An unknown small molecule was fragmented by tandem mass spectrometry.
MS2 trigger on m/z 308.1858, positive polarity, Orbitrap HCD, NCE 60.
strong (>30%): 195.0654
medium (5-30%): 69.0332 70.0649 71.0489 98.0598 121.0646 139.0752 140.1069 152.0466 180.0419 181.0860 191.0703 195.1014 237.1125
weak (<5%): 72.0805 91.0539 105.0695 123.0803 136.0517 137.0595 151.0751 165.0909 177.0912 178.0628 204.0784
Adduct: [M+H]+
Neutral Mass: 307.1784
Precursor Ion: C17H26NO4+
Fragments: 195.0654 C10H11O4+, 181.0860 C10H13O3+, 180.0419 C9H8O4+, 70.0649 C4H8N+, 69.0332 C4H5O+
Diagnostic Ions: 70.0649 = pyrrolinium (proline/pyrrolidine immonium)
Formula: C17H25NO4
Rdbe: 6
Smiles: COc1cc(OC)c(C(=O)CCCN2CCCC2)c(OC)c1
Name: Buflomedil
